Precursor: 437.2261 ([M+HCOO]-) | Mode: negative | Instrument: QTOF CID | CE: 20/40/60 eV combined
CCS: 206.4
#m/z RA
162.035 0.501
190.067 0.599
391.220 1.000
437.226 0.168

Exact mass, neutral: 392.2275
Formula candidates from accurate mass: C24H34ClFO (-0.8 ppm), C22H30F2N2O2 (+0.9 ppm), C21H38ClFOS (-9.4 ppm); 51 CHNOPSFCl formulas within 10 ppm
What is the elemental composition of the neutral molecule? C22H30F2N2O2
Ion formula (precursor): C23H31F2N2O4-
From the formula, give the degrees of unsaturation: 8
Putative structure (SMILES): CC(C)C(C)NC(=O)C1CCN(C(=O)C2(c3ccc(F)cc3F)CCC2)CC1
